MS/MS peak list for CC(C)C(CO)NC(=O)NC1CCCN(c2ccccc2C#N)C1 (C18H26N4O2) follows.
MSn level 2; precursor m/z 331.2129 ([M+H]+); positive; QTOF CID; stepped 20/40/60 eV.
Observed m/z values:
104.1072	24	C5H14NO+
129.0463	12	C8H5N2+
131.0616	6	C8H7N2+
157.0778	11	C10H9N2+
167.0737	6	C12H9N+
168.0814	14	C12H10N+
185.1084	100	C12H13N2+
202.1344	23	C12H16N3+
228.1137	30	C13H14N3O+
331.2139	16	C18H27N4O2+
Ion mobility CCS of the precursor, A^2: 180.1
